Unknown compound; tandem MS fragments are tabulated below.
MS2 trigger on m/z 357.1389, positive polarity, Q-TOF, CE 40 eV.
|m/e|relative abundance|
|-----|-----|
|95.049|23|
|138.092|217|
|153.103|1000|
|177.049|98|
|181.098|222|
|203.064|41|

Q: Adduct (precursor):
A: [M+H]+
Q: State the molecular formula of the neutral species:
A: C18H20N4O2S
Q: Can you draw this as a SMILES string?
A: Cc1nc2ccccc2nc1SCCN1C(=O)NC2(CCCC2)C1=O
